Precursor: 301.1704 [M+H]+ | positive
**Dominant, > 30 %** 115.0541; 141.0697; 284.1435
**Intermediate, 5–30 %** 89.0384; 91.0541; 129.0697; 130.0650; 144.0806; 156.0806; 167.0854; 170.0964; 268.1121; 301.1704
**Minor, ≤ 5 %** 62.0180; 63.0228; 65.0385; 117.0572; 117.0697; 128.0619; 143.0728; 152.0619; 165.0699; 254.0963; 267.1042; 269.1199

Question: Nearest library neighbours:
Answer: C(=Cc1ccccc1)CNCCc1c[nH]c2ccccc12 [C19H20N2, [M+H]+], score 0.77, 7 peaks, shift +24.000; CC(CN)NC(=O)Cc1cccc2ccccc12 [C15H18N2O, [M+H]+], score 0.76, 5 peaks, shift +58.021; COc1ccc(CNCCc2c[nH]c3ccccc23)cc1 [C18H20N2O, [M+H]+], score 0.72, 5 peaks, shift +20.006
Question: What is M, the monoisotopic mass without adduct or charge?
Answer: 300.1626
Question: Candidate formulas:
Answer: C8H19F3N8O (-0.9 ppm), C21H20N2 (+1.6 ppm), C13H21F5N2 (+2.1 ppm), C10H23ClF2N6 (-3.2 ppm), C20H25Cl (-4.5 ppm); 10 CHNOPSFCl formulas within 5 ppm
Question: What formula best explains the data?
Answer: C21H20N2
Question: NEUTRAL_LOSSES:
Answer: H3N (ammonia) to 284.1435
Question: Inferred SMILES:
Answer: c1ccc2ccccc2c1CNCCc1c[nH]c2ccccc12
Question: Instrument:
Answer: Orbitrap ID-X, MSn scans merged into one pseudo-MS2
Question: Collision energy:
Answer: stepped or merged NCE 15/20/40/60
